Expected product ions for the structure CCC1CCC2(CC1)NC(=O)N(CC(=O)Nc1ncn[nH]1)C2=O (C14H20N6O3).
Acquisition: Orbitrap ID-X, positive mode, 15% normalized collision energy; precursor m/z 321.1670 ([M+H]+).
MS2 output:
intense	85.0507 [C2H5N4+]; 209.1285 [C11H17N2O2+]; 227.1391; 237.1235 [C12H17N2O3+]
moderate	181.1337 [C10H17N2O+]; 321.1669 [C14H21N6O3+]
faint	141.0910
